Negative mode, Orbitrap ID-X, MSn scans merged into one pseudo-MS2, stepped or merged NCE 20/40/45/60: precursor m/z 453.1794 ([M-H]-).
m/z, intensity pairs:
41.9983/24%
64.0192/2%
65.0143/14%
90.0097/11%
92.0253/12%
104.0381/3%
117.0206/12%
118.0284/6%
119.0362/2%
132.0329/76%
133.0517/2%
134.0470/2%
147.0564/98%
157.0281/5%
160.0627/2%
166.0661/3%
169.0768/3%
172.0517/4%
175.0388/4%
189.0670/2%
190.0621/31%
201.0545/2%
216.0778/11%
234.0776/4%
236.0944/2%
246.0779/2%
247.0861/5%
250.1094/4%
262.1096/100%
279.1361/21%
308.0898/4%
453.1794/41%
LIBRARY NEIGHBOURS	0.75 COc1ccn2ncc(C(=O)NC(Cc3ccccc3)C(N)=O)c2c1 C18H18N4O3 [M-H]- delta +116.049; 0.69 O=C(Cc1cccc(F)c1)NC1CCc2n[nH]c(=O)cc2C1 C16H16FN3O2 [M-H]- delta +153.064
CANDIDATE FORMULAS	C24H22N8O2 (+0.2 ppm), C15H28ClFN8O5 (+2.5 ppm), C14H29ClFN10O2P (-4.0 ppm); 111 CHNOPSFCl formulas within 5 ppm
FORMULA	C24H22N8O2
DIAGNOSTIC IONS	41.9983 = cyanate
GROUPS	amide; aniline nitrogen; benzene ring; imidazole; pyrazole; pyrimidine
SMILES	Cn1c(=O)[nH]c2ccc(C(=O)NCCC3CN(c4ncnc5[nH]ncc45)c4ccccc43)cc21
